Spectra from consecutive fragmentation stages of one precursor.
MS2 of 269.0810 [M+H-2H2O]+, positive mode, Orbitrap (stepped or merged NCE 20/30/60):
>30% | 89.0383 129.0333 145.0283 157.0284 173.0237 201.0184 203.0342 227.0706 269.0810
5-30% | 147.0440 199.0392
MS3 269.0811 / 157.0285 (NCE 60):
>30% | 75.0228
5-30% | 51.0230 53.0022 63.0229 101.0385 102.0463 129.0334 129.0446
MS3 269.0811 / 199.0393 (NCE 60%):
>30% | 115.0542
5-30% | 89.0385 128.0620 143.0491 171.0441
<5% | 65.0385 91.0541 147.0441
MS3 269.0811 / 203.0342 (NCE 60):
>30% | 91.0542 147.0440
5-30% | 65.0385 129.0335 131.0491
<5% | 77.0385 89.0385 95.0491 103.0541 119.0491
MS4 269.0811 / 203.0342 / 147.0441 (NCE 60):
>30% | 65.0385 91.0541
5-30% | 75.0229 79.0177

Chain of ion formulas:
C16H13O4+, minus C6H8O2 gives C10H5O2+
C16H13O4+, minus C4H6O gives C12H7O3+
C16H13O4+, minus C5H6 gives C11H7O4+, minus C2O2 gives C9H7O2+
{"formula": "C16H16O6", "class": "Coumarins and derivatives / Furanocoumarins", "np_class": "Shikimates and Phenylpropanoids; Coumarins", "smiles": "CC(C)(O)C(O)COc1c2occc2cc2ccc(=O)oc12", "name": "Heraclenol", "main_family": "Rutaceae"}
